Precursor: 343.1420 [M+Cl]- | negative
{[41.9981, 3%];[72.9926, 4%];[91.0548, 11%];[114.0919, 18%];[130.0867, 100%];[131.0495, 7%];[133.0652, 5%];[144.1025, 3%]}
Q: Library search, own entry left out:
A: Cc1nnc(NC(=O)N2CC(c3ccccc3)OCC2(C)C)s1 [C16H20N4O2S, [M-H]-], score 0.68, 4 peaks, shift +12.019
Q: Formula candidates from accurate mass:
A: C10H25N6O3P (+0.1 ppm), C9H21FN8O3 (+1.7 ppm), C16H24N2O4 (-3.3 ppm), C14H23F3N2O2 (+4.7 ppm), C16H30ClFS (-4.8 ppm); 10 CHNOPSFCl formulas within 5 ppm
Q: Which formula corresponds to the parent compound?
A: C16H24N2O4
Q: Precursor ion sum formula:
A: C16H24ClN2O4-
Q: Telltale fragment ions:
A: 41.9981 = cyanate
Q: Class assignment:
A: Peptidomimetics / Hybrid peptides
Q: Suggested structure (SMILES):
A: CC(C)CC(NC(=O)C(O)C(N)Cc1ccccc1)C(=O)O
Q: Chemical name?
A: Bestatin
Q: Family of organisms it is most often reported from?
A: Streptomycetaceae
Q: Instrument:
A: Orbitrap ID-X
Q: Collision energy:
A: NCE 60
